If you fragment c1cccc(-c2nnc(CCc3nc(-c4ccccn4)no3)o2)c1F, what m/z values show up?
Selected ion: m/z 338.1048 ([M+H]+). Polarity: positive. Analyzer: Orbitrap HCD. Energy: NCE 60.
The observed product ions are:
148.055 100
120.055 74
96.044 62
122.040 47
123.024 42
55.018 31
70.028 23
105.044 21
